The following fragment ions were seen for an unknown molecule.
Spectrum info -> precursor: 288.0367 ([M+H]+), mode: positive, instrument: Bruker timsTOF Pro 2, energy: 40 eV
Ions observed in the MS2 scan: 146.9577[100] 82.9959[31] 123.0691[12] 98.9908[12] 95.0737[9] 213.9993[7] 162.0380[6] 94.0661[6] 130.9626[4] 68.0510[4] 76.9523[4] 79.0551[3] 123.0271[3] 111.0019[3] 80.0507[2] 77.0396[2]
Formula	C11H13NO4S2
Smiles	C12CCC(CC1C(=O)O)N2S(=O)(=O)c1ccsc1
